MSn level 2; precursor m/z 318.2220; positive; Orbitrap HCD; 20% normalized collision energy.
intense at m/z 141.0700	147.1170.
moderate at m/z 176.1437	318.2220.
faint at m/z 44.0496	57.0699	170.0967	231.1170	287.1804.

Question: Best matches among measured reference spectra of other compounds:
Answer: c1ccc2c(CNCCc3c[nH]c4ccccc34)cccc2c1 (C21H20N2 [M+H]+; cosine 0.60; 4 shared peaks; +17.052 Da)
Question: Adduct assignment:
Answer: [M+H]+
Question: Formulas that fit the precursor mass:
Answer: C23H27N (+1.2 ppm), C15H28F5N (+1.7 ppm), C15H31N3O2S (+3.2 ppm); 6 CHNOPSFCl formulas within 5 ppm
Question: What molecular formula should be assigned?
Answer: C23H27N
Question: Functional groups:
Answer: tertiary amine; benzene ring
Question: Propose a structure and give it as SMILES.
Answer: CN(Cc1ccc(C(C)(C)C)cc1)Cc1cccc2ccccc12
Question: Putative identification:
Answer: butenafine
